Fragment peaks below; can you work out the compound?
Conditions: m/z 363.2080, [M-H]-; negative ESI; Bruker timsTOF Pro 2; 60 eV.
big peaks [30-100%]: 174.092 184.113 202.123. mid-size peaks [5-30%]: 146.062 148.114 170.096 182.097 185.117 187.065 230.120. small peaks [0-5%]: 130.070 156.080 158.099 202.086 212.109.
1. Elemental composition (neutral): C23H28N2O2
2. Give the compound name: 1-(2,3-dimethylphenyl)-N-[2-methyl-6-(propan-2-yl)phenyl]-5-oxopyrrolidine-3-carboxamide
3. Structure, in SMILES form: Cc1cccc(N2CC(C(=O)Nc3c(C)cccc3C(C)C)CC2=O)c1C
